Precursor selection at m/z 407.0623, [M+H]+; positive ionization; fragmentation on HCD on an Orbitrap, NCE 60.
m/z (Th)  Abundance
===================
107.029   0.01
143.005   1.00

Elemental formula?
C19H16ClFN2O3S
Proposed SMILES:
c1cc(CSc2nccn(-c3ccc(OC)c(OC)c3)c2=O)c(Cl)cc1F
